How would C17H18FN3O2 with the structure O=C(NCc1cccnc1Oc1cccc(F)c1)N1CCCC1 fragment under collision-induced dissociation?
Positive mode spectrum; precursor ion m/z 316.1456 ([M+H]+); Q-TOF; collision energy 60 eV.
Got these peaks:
202.066 48 C12H9FNO+
201.058 42 C12H8FNO+
200.050 21 C12H7FNO+
185.064 19 C12H8FN+
184.056 18 C12H7FN+
182.060 19 C12H8NO+
174.072 89 C11H9FN+
173.063 23 C11H8FN+
172.056 38 C11H7FN+
154.066 100 C11H8N+
147.060 63
146.050 74
133.044 21
127.054 81
122.040 15
109.045 22 C7H6F+
98.060 17 C5H8NO+
95.030 16 C6H4F+
78.034 62 C5H4N+
CCS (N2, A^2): 176.0
